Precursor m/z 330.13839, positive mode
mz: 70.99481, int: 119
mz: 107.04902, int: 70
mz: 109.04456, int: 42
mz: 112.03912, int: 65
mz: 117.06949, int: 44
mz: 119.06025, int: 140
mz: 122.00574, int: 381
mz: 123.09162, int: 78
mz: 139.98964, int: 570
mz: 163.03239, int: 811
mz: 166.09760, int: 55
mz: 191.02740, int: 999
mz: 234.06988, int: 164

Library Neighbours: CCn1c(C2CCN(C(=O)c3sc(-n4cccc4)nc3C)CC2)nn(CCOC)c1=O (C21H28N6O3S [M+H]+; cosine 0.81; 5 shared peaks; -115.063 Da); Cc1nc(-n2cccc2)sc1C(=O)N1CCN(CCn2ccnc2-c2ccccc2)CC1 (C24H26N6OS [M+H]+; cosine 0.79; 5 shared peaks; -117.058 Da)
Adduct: [M+H]+
Formula: C16H19N5OS
Precursor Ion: C16H20N5OS+
Fragments: 234.06988 C11H12N3OS+, 191.02740 C9H7N2OS+, 163.03239 C8H7N2S+, 123.09162 C7H11N2+, 119.06025 C7H7N2+
Smiles: c1ccn(-c2nc(C(=O)NCCn3nc(C)cc3C)c(C)s2)c1
Instrument: Orbitrap ID-X
Collision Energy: NCE 60%
